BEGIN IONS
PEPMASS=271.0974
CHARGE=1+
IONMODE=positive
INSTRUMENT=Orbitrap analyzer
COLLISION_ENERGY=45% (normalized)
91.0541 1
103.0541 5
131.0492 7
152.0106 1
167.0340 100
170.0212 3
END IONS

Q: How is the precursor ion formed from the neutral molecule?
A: [M+H]+
Q: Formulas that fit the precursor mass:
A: C13H15FO5 (-0.8 ppm), C9H11F5N4 (-1.0 ppm), C17H10N4 (-1.6 ppm), C16H14O4 (+3.4 ppm); 13 CHNOPSFCl formulas within 5 ppm
Q: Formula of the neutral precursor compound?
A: C16H14O4
Q: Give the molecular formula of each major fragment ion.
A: 167.0340 C8H7O4+, 131.0492 C9H7O+, 103.0541 C8H7+
Q: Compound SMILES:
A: COc1cc(O)cc2c1C(=O)CC(c1ccccc1)O2
Q: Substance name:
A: Alpinetin
